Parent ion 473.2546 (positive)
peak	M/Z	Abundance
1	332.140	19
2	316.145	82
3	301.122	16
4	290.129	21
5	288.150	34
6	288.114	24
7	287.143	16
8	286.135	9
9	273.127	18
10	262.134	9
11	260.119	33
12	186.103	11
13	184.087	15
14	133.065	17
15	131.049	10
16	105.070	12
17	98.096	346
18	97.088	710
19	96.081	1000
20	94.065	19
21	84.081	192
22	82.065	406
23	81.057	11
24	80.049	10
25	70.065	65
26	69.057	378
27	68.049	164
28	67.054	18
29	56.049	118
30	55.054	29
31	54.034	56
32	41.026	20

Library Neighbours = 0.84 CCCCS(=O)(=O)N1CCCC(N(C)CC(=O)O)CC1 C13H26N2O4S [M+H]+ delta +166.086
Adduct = [M+H]+
Formula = C28H32N4O3
Fragments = 98.096 C6H12N+; 97.088 C6H11N+; 96.081 C6H10N+; 84.081 C5H10N+; 82.065 C5H8N+; 69.057 C4H7N+; 68.049 C4H6N+; 56.049 C3H6N+
Class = Benzenoids / Phenol ethers
Name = Pacritinib
Smiles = C1=CCOCc2cc(ccc2OCCN2CCCC2)Nc2nccc(n2)-c2cccc(c2)COC1
Instrument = Orbitrap ID-X
Collision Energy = 60% (normalized)
